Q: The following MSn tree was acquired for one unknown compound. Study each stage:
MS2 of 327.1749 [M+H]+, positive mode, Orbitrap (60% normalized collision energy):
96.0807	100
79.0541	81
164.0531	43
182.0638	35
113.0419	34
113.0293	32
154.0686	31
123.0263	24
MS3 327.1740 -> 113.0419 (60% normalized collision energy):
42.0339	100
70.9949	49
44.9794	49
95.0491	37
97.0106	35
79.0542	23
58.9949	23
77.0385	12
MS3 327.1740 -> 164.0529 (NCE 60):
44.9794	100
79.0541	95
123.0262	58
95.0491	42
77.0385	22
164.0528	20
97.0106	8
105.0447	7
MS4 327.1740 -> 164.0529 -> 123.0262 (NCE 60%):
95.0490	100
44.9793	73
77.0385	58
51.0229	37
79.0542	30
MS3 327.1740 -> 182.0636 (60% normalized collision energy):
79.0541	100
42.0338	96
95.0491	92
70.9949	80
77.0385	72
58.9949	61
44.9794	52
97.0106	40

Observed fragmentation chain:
C16H27N2O3S+ -(C7H17NO3)-> C9H10NS+ -(C2H3N)-> C7H7S+
C16H27N2O3S+ -(C7H15NO2)-> C9H12NOS+
Molecular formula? C16H26N2O3S. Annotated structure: COCC1(O)CCN(C(=O)c2sc(C)nc2CC(C)C)CC1.
